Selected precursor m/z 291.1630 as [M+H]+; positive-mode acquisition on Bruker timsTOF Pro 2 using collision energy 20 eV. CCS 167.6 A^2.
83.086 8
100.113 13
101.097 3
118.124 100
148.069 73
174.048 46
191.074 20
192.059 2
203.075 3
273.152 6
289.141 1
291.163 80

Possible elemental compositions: C12H20F2N4O2 (+1.0 ppm), C15H22N4S (-2.7 ppm), C14H23FO5 (+9.6 ppm); 16 CHNOPSFCl formulas within 10 ppm
Determine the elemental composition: C12H20F2N4O2
Annotate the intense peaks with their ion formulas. 273.152 C12H19F2N4O+, 191.074 C6H9F2N4O+, 174.048 C6H6F2N3O+, 148.069 C5H8F2N3+, 118.124 C6H16NO+, 100.113 C6H14N+, 83.086 C6H11+
Canonical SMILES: CC(C)(C)C(CO)NC(=O)Nc1ccn(CC(F)F)n1
Exam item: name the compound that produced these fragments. 1-[1-(2,2-difluoroethyl)-1H-pyrazol-3-yl]-3-[(2S)-1-hydroxy-3,3-dimethylbutan-2-yl]urea
